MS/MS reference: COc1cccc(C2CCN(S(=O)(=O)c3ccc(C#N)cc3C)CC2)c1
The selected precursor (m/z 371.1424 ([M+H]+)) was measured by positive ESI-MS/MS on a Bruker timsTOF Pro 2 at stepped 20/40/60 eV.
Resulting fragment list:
intense: 116.050 [C8H6N+], 176.108 [C11H14NO+], 191.131 [C12H17NO+], 209.038 [C9H9N2O2S+], 263.085 [C13H15N2O2S+], 371.143 [C20H23N2O3S+]
moderate: 89.039 [C7H5+], 135.081 [C9H11O+], 147.081 [C10H11O+], 148.088 [C10H12O+], 180.011 [C8H6NO2S+], 190.123 [C12H16NO+]
